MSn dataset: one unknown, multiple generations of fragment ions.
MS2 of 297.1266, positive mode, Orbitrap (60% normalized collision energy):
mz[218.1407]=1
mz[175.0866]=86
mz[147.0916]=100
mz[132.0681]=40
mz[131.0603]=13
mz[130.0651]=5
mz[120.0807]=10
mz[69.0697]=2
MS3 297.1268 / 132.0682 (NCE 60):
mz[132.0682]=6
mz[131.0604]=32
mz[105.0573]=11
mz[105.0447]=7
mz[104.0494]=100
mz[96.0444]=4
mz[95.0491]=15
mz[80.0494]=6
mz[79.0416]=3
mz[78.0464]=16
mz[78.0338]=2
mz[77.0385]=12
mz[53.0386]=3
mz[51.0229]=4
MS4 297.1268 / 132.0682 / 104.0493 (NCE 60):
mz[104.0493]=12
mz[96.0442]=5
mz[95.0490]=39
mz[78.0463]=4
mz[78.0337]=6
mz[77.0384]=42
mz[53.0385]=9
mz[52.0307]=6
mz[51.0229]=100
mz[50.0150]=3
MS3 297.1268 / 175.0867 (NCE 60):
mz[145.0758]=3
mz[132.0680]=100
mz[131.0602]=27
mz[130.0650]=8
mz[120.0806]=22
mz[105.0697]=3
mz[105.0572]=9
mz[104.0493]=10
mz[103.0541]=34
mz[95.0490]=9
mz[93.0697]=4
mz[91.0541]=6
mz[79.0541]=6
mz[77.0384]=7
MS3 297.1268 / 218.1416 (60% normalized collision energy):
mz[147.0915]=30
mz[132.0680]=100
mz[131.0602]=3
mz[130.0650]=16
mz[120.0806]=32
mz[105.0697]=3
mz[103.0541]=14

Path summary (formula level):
C14H21N2O3S+, minus C6H13O3S gives C8H8N2+, minus CH2N gives C7H6N+
C14H21N2O3S+, minus C4H10O2S gives C10H11N2O+
C14H21N2O3S+, minus CH3O2S gives C13H18N2O+
{"adduct": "[M+H]+", "formula": "C14H20N2O3S", "smiles": "O1CC(C(C)C)N=C1c1cccc(C)c1NS(C)(=O)=O"}
